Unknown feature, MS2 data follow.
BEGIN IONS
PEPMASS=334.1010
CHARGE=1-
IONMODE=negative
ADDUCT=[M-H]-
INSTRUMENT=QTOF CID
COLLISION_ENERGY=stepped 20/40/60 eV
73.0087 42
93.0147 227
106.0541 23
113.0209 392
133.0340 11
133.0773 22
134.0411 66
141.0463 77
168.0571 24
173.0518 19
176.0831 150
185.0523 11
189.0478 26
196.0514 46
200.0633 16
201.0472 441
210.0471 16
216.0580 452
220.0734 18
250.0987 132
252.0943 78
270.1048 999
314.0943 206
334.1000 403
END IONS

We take [M-H]-, so the intact neutral weighs 334.1010 + 1.0073 = 335.1083 Da.
formula_candidates=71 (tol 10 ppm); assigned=C16H15F2N3O3; error=+0.4 ppm; rdbe=10
Fragment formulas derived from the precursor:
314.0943 C16H13FN3O3-, loss of hydrogen fluoride (FH)
270.1048 C15H13FN3O-, loss of CHFO2
250.0987 C15H12N3O-, loss of CH2F2O2
216.0580 C11H7FN3O-, loss of C5H7FO2
176.0831 C9H10N3O-, loss of C7H4F2O2
113.0209 C6H3F2-, loss of C10H11N3O3
93.0147 C6H2F-, loss of C10H12FN3O3
Structural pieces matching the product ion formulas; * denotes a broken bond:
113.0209 *c1cccc(F)c1F
Our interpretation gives 5-[1-(2,3-difluorobenzoyl)piperidin-2-yl]-1H-pyrazole-4-carboxylic acid (C16H15F2N3O3): O=C(O)c1cn[nH]c1C1CCCCN1C(=O)c1cccc(F)c1F
